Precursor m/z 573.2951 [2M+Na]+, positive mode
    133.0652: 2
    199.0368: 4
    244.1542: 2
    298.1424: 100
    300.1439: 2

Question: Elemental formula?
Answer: C16H21NO3
Question: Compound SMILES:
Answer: N1(C(=O)CCc2ccccc2C(=O)O)CCC(CC)C1
Question: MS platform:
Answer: Bruker timsTOF Pro 2
Question: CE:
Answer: 40 eV
Question: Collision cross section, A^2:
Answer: 291.7
